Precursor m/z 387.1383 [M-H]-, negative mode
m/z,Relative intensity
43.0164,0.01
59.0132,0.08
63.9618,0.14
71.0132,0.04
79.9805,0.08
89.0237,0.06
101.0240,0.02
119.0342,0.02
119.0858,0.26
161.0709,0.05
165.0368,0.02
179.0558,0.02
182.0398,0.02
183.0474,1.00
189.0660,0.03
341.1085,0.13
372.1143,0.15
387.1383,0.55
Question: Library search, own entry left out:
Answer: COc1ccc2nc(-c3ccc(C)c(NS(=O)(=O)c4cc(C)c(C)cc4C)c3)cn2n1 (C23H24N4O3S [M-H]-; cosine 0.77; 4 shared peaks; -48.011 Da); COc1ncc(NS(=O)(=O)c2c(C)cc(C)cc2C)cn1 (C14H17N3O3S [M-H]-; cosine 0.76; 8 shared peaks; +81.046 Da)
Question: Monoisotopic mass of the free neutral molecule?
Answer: 388.1457
Question: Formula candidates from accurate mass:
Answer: C20H24N2O4S (-0.3 ppm), C10H20ClF3N10O (-1.7 ppm), C13H27ClFN4O4P (+3.4 ppm); 67 CHNOPSFCl formulas within 5 ppm
Question: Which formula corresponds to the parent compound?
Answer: C20H24N2O4S
Question: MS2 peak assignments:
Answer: 372.1143 C19H20N2O4S-, 183.0474 C9H11O2S-, 119.0858 C9H11-
Question: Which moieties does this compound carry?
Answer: lactam; methoxy; aniline nitrogen; sulfonamide; benzene ring
Question: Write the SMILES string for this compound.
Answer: COc1ccc(NS(=O)(=O)c2c(C)cc(C)cc2C)cc1N1CCCC1=O
Question: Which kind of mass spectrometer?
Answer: Orbitrap ID-X
Question: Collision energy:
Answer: NCE 20/45/60 merged
